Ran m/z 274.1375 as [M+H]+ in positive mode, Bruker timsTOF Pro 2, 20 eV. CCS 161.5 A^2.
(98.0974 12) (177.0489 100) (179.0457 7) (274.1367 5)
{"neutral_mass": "273.1300", "formula": "C15H19N3S", "fragments": "177.0489 C9H9N2S+, 98.0974 C6H12N+", "smiles": "c1ccc(-c2csc(CCNC3CCCC3)n2)nc1"}
